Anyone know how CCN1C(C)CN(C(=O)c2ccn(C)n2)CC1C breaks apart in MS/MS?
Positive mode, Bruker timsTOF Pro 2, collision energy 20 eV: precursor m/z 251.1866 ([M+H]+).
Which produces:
peak_mz: 86.0965 rel: 0.04, peak_mz: 109.0399 rel: 0.14, peak_mz: 166.0977 rel: 0.13, peak_mz: 194.1294 rel: 1.00, peak_mz: 206.1293 rel: 0.32, peak_mz: 251.1872 rel: 0.56
